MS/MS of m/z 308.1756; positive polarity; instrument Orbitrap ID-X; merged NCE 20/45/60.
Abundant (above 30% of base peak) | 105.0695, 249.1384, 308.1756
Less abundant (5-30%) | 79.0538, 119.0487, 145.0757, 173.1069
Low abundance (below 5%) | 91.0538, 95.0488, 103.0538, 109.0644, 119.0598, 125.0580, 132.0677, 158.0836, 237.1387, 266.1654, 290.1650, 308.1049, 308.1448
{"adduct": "[M+H]+", "neutral_mass": "307.1685", "precursor_ion": "C19H22N3O+", "fragments": "266.1654 C17H20N3+; 249.1384 C17H17N2+; 237.1387 C16H17N2+; 173.1069 C11H13N2+; 145.0757 C9H9N2+; 105.0695 C8H9+; 103.0538 C8H7+; 79.0538 C6H7+", "neutral_losses": "C2H2O (ketene) to 266.1654", "formula": "C19H21N3O", "rdbe": "11", "smiles": "CC(=O)NCCc1nc2ccccc2n1CCc1ccccc1"}
